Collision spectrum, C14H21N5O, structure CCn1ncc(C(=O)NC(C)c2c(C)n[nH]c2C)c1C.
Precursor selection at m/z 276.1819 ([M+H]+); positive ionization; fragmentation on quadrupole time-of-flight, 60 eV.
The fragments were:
Medium: m/z 67.043 80.052 [C5H6N+] 82.066 83.061 [C4H7N2+] 97.077 [C5H9N2+] 137.073 [C7H9N2O+]
Tall: m/z 109.040 [C5H5N2O+] 123.093 [C7H11N2+]
CCS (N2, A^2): 173.8
